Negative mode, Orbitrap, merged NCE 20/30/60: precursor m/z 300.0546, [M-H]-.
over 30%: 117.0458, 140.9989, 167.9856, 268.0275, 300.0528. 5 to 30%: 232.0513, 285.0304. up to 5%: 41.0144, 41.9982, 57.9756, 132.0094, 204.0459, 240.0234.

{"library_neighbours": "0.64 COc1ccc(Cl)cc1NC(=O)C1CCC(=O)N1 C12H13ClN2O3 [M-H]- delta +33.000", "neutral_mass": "301.0618", "candidate_formulas": "C15H12ClN3O2 (+0.2 ppm), C10H9F2N5O4 (-1.3 ppm), C10H12ClF4N3O (+4.6 ppm); 21 CHNOPSFCl formulas within 5 ppm", "formula": "C15H12ClN3O2", "smiles": "c1cccc2c(C(=O)Nc3cc(Cl)ccc3OC)n[nH]c12"}
